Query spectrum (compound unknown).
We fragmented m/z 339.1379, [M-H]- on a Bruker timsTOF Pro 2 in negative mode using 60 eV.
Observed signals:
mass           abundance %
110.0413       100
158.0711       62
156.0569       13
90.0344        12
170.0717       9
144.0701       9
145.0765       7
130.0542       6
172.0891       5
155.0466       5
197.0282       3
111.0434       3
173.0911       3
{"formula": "C17H17FN6O", "smiles": "Cc1ccc(NCC(=O)Nc2cccc(F)c2)cc1-n1nnnc1C"}
